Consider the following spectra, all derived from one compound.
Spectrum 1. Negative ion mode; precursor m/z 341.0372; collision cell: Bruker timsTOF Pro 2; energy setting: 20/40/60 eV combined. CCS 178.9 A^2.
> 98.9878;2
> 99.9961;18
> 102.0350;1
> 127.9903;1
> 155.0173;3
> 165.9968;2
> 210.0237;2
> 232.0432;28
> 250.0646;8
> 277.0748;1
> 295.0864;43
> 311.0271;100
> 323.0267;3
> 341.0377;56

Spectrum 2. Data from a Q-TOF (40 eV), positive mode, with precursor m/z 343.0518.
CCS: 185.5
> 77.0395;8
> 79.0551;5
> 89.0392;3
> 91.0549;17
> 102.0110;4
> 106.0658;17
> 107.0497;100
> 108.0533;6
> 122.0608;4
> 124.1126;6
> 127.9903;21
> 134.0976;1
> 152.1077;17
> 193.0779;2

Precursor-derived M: 342.0445 from 341.0372 as [M-H]-, 342.0445 from 343.0518 as [M+H]+.
1. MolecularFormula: C14H15ClN2O4S
2. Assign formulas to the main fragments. from the [M-H]- precursor, 323.0267 C14H12ClN2O3S-, 311.0271 C13H12ClN2O3S-, 155.0173 C7H7O2S-, 99.9961 C4H3ClN-
3. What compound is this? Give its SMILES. C(NC(=O)c1cc(Cl)c[nH]1)c1ccc(S(=O)(=O)CCO)cc1
